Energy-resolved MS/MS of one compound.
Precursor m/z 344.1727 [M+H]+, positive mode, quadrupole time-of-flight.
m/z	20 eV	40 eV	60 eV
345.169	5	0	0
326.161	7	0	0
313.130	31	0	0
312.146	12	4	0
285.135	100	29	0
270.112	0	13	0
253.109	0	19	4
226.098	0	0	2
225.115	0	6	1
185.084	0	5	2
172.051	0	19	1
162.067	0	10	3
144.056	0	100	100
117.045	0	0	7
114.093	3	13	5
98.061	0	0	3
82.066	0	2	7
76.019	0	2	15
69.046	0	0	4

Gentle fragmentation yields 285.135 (C15H17N4O2+) as the main ion, while stronger fragmentation makes 144.056 (C8H6N3+) the main ion.
Q: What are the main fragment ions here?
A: 313.130 C16H17N4O3+, 312.146 C16H18N5O2+, 285.135 C15H17N4O2+, 253.109 C14H13N4O+, 172.051 C9H6N3O+, 144.056 C8H6N3+, 114.093 C6H12NO+, 76.019 C5H2N+
Q: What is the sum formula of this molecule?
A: C17H21N5O3
Q: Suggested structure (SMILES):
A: CNC(=O)C1(COC)CCCN1C(=O)c1cc(-n2cccn2)ccn1
